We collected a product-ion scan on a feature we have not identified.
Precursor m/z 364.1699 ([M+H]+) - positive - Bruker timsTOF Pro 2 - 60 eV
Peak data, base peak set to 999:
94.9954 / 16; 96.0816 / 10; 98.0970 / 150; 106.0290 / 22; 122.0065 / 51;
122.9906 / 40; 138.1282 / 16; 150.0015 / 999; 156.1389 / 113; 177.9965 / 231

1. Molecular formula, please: C18H25N3O3S
2. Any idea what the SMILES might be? CN(CC1CCN(CC(C)O)CC1)C(=O)c1cnc(-c2ccco2)s1
